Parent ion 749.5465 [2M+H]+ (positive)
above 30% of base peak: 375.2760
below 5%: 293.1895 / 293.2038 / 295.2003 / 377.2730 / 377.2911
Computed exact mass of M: 374.2682. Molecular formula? C21H34N4O2. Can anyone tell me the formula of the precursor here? C42H69N8O4+. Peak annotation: 375.2760 C21H35N4O2+. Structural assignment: C1CCC(COc2cncc(N3CCC(C(=O)NC(C)C(C)C)CC3)n2)C1. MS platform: Bruker timsTOF Pro 2. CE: 40 eV. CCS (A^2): 293.2.
